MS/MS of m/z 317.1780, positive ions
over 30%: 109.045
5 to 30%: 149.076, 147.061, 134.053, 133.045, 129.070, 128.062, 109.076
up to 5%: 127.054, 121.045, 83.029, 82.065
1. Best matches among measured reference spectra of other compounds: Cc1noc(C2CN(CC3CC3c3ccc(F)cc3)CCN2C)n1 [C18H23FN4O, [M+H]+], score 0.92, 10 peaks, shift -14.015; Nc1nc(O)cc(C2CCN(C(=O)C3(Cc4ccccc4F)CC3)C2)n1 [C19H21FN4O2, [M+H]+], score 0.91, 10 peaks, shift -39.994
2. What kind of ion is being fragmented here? [M+H]+
3. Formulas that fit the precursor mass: C17H21FN4O (+2.5 ppm), C12H21F5N4 (+6.6 ppm), C16H25FO5 (+6.7 ppm), C11H26ClFN4O3 (+9.4 ppm), C8H25ClN8O3 (-9.8 ppm); 25 CHNOPSFCl formulas within 10 ppm
4. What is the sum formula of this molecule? C17H21FN4O
5. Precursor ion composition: C17H22FN4O+
6. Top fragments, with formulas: 149.076 C10H10F+, 147.061 C10H8F+, 134.053 C9H7F+, 133.045 C9H6F+, 129.070 C10H9+, 127.054 C10H7+, 109.076 C6H9N2+, 109.045 C7H6F+
7. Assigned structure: Cn1cc(CCNC(=O)N2CCCC2c2ccc(F)cc2)cn1
8. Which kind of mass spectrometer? Bruker timsTOF Pro 2
9. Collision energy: 60 eV
10. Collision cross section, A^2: 166.3
